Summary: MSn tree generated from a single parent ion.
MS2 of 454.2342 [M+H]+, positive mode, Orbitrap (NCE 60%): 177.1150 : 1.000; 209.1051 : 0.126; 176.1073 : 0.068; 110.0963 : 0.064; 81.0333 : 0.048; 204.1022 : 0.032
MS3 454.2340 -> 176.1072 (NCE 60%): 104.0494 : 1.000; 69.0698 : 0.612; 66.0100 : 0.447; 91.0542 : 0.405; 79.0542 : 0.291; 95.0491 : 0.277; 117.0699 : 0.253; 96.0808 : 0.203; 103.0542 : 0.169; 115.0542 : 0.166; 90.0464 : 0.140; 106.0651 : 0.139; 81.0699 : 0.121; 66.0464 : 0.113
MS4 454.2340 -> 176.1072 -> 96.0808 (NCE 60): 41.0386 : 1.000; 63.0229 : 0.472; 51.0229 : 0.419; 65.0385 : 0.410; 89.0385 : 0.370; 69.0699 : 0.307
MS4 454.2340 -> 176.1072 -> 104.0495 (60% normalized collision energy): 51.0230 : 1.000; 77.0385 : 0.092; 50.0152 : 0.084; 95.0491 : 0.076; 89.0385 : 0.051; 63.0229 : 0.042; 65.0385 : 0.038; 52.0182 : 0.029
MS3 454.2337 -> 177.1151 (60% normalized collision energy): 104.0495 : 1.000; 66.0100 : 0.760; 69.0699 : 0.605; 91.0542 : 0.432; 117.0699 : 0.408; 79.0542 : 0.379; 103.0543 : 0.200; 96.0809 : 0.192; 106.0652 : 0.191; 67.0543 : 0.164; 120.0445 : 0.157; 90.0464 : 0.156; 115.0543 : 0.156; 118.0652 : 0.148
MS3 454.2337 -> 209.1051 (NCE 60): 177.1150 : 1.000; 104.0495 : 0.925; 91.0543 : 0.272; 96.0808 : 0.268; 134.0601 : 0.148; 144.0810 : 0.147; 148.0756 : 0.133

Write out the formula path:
C25H32N3O5+ -(C14H18N2O4)-> C11H14NO+ -(C4H8O)-> C7H6N+
C25H32N3O5+ -(C14H17N2O4)-> C11H15NO+
{"formula": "C25H31N3O5", "class": "Azoles", "name": "Cenerimod", "smiles": "CCc1cc(-c2noc(-c3cc(OC)nc(C4CCCC4)c3)n2)cc(C)c1OCC(O)CO"}
